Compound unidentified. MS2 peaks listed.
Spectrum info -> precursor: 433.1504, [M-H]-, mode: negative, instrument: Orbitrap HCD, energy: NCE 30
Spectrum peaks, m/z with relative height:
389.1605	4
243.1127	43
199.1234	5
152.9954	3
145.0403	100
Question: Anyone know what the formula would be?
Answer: C23H22N4O5
Question: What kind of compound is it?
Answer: Organoheterocyclic compounds > Diazanaphthalenes > Benzodiazines
Question: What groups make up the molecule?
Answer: carboxylic acid; lactam; alcohol; secondary amine; benzene ring; pyrimidine
Question: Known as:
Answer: Tryptoquivaline Q
Question: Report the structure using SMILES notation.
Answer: CC1(C)NC2N(C1=O)c1ccccc1C2(O)CC(C(=O)O)n1cnc2ccccc2c1=O
